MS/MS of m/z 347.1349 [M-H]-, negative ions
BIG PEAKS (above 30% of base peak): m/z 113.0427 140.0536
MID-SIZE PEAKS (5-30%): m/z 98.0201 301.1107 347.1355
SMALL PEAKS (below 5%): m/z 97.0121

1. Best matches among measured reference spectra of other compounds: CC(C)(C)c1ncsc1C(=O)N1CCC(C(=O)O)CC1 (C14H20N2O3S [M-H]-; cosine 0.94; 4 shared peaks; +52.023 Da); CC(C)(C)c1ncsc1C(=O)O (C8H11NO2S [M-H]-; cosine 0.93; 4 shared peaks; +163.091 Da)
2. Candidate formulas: C17H21FN4OS (+0.5 ppm), C11H21ClN8O3 (-1.0 ppm), C13H26F2O6S (+1.0 ppm), C15H26FN2O2PS (-4.3 ppm), C13H21FN4O6 (-6.7 ppm); 68 CHNOPSFCl formulas within 10 ppm
3. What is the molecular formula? C17H21FN4OS
4. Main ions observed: 301.1107 C15H17N4OS-; 140.0536 C7H10NS-
5. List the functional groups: amide, pyridine, pyrrolidine, thiazole, aryl fluoride
6. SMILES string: C1CC(NC(=O)c2scnc2C(C)(C)C)CN1c1ncccc1F
7. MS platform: Bruker timsTOF Pro 2
8. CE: 20/40/60 eV combined
9. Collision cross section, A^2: 187.2
